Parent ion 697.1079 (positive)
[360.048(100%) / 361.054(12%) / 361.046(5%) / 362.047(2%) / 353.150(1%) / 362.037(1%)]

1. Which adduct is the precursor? [2M+Na]+
2. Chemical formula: C13H14F3NO4S
3. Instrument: Bruker timsTOF Pro 2
4. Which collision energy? 20 eV
5. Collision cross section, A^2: 235.6
